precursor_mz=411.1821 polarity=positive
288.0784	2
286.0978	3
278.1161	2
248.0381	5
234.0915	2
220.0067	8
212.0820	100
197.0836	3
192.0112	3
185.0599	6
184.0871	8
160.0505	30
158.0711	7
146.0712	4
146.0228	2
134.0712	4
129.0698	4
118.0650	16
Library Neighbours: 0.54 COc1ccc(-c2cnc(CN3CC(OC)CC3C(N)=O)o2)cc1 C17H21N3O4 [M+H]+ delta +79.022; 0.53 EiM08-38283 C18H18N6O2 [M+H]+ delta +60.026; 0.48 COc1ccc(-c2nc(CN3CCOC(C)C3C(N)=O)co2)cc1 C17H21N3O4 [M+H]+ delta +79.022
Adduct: [M+H]+
Formula: C25H22N4O2
Fragments: 286.0978 C18H12N3O+, 212.0820 C12H10N3O+, 185.0599 C12H9O2+, 184.0871 C11H10N3+, 146.0712 C8H8N3+, 134.0712 C7H8N3+, 129.0698 C10H9+, 118.0650 C8H8N+
Smiles: COc1ccccc1C1C(C(=O)Nc2ccccc2)=C(C)Nc2nc3ccccc3n21
Instrument: Orbitrap ID-X
Collision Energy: NCE 60
